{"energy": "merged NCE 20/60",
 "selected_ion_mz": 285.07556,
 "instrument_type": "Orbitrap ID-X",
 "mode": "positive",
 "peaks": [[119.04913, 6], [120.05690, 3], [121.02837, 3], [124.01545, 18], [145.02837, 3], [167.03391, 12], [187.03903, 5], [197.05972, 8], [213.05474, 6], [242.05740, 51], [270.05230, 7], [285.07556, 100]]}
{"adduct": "[M+H]+", "formula": "C16H12O5", "name": "Genkwanin", "smiles": "COc1cc(O)c2c(=O)cc(-c3ccc(O)cc3)oc2c1"}
